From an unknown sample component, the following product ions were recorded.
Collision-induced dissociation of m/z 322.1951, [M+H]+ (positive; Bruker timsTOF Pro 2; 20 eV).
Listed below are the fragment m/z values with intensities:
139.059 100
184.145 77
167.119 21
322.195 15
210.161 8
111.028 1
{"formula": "C17H27N3OS", "rdbe": "6", "groups": "tertiary amine, urea, pyrrolidine, thiophene", "smiles": "Cc1cc(C(C)NC(=O)N2CCC(N3CCCC3)C2)c(C)s1"}
